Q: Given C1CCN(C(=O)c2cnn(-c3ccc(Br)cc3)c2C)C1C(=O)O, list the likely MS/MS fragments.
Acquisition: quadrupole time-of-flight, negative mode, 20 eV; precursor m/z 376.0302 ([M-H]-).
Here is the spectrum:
large	376.0294 234.9878 332.0397
medium	78.9191
small	358.0193 114.0567 260.9677 267.0158 340.0304
